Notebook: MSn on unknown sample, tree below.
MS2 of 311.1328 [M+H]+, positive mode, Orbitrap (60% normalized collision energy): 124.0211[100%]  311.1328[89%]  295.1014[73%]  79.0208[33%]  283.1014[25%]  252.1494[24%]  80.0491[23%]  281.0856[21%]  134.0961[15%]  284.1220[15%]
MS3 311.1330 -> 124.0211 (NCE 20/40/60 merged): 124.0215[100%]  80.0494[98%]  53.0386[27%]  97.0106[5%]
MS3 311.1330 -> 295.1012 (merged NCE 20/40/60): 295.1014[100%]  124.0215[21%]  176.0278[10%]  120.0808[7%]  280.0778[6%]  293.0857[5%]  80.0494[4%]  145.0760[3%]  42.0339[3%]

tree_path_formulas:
C17H19N4S+ -(CH4)-> C16H15N4S+
- Molecular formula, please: C17H18N4S
- Annotated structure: CCc1nc(Nc2nc3ccccc3s2)nc2c1CCCC2
